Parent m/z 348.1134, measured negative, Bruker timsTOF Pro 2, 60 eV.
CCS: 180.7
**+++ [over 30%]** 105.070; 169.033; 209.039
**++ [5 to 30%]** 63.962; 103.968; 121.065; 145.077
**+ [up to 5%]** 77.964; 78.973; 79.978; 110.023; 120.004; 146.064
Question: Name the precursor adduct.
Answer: [M-H]-
Question: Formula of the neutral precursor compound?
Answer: C15H19N5O3S
Question: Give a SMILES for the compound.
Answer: Cc1ccc(S(=O)(=O)Nc2[nH]nnc2C(=O)N2CCCC2)c(C)c1
